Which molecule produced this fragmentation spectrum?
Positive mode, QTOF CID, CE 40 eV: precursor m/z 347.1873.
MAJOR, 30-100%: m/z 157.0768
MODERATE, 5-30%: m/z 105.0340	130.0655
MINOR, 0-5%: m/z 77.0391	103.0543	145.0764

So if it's [M+H]+, the molecule itself is 347.1873 - 1.0073 = 346.1800 Da.
Mass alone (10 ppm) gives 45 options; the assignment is C21H22N4O, error +1.9 ppm, RDBE 13.
Formulas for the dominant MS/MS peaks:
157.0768 C10H9N2+, loss of C11H14N2O
130.0655 C9H8N+, loss of C12H15N3O
105.0340 C7H5O+, loss of C14H18N4; benzoyl
Structural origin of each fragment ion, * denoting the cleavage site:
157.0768 *Cc1ccc(-n2ccnc2)cc1
105.0340 *C(=O)c1ccccc1
The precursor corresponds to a C21H22N4O species with structure O=C(c1ccccc1)N1CCN(Cc2ccc(-n3ccnc3)cc2)CC1.
